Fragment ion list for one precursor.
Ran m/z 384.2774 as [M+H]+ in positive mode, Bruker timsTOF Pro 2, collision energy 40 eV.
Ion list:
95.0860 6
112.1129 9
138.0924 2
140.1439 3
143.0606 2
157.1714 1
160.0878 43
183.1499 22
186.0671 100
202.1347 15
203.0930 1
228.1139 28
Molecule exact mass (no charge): 383.2685. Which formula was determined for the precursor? C22H34N5O+. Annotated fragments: 228.1139 C13H14N3O+, 186.0671 C10H8N3O+, 160.0878 C9H10N3+. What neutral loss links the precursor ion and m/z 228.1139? C9H20N2. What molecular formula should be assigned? C22H33N5O. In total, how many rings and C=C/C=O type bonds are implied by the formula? 9. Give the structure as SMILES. CC(C)n1nc(-c2ccccc2)cc1NC(=O)NC1CCC(CN(C)C)CC1.
